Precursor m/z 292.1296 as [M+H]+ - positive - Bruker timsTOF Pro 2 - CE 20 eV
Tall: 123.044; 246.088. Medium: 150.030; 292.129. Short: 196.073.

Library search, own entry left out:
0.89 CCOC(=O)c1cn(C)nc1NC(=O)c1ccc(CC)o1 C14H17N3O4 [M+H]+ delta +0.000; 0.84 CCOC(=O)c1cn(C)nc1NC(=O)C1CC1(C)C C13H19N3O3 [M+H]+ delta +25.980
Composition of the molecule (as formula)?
C14H17N3O4
Peak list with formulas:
246.088 C12H12N3O3+, 150.030 C6H4N3O2+, 123.044 C7H7O2+
Neutral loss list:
C2H6O (ethanol) to 246.088
Identify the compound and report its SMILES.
c1c(C)oc(C(=O)Nc2nn(C)cc2C(=O)OCC)c1C
